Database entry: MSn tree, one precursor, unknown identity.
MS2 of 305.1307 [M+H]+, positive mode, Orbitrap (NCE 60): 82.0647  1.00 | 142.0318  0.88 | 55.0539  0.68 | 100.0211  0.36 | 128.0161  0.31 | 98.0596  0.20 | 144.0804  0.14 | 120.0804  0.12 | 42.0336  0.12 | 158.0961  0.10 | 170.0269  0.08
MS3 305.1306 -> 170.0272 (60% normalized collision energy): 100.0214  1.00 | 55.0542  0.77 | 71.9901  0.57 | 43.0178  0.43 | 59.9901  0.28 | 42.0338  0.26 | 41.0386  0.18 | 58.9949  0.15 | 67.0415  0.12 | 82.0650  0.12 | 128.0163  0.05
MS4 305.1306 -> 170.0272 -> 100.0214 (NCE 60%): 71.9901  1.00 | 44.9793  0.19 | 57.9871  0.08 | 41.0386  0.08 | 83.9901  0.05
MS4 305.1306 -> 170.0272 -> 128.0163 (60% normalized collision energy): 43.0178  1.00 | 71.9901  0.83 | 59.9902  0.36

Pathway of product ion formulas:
C16H21N2O2S+ -(C9H13N)-> C7H8NO2S+ -(C3H2O2)-> C4H6NS+
C16H21N2O2S+ -(C9H13N)-> C7H8NO2S+ -(C2H2O)-> C5H6NOS+
{"formula": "C16H20N2O2S", "smiles": "c1ccc(C)c(NC(=O)CSc2nc(C)c(C)o2)c1CC"}
